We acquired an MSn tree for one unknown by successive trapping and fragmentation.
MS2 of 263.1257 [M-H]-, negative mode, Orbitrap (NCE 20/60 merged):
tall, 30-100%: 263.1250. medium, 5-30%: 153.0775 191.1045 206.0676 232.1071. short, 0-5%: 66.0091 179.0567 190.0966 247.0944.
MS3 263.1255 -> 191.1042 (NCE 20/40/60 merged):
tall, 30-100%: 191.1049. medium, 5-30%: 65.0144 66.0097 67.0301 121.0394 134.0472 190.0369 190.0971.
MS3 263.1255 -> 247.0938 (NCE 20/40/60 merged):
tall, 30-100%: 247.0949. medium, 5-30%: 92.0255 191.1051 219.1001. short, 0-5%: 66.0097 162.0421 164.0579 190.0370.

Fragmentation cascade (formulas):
C11H15N6O2- -(C3H4O2)-> C8H11N6-
C11H15N6O2- -(CH4)-> C10H11N6O2-
1. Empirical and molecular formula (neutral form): C11H16N6O2
2. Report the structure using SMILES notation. COCc1cc(=O)n2[nH]c(N3CCNCC3)nc2n1
